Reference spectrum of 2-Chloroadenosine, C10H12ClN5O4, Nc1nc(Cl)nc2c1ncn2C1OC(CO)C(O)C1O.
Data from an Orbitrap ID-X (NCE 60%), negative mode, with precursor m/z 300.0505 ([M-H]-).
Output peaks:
{"data": {"66.0094": 22,"132.0313": [100, "C5H2N5-"],"168.0078": [5, "C5H3ClN5-"]}}
